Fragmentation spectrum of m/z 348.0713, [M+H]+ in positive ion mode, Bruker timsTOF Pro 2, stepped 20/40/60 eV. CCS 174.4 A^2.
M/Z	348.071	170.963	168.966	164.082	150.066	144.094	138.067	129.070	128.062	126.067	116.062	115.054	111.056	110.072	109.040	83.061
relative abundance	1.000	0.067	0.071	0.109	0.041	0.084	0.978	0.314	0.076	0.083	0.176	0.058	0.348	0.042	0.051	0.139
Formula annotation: C16H18BrN3O. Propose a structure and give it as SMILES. C1CC(c2cccc(Br)c2)CCN1c1nccn(C)c1=O. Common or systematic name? 3-[4-(3-bromophenyl)piperidin-1-yl]-1-methyl-1,2-dihydropyrazin-2-one.
